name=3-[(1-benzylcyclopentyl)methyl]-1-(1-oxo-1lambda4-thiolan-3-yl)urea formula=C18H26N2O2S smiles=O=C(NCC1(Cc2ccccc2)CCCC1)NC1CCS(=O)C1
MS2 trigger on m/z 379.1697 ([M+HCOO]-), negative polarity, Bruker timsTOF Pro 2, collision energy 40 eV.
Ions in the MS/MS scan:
strong (>30%): 231.150
medium (5-30%): 100.023 269.162 333.153 333.167
weak (<5%): 283.180 288.059
